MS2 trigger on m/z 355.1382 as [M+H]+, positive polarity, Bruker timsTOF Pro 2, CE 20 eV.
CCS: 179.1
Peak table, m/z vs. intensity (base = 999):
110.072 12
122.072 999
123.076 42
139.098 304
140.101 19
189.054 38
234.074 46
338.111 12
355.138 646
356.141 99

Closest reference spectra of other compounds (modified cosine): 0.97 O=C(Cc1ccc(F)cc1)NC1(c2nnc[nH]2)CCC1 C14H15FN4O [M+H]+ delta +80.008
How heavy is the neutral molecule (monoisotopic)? 354.1304
Provide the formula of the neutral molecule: C16H17F3N4O2
Enter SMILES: O=C(Cc1cccc(OCC(F)(F)F)c1)NC1(c2nnc[nH]2)CCC1
What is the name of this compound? N-[1-(4H-1,2,4-triazol-3-yl)cyclobutyl]-2-[3-(2,2,2-trifluoroethoxy)phenyl]acetamide
